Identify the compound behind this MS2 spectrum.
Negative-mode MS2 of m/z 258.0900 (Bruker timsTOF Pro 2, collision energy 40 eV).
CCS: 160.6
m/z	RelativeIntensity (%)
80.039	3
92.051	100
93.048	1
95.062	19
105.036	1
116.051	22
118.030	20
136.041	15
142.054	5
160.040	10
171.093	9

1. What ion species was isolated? [M-H]-
2. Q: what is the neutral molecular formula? C13H13N3O3
3. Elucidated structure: CCc1cc(C(=O)Nc2ccc(C(=O)O)cc2)n[nH]1
